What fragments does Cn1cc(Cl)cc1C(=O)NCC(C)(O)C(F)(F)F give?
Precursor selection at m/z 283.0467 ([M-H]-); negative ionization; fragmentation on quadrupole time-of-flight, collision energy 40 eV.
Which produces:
68.994 (8%),
98.025 (42%),
114.011 (100%)
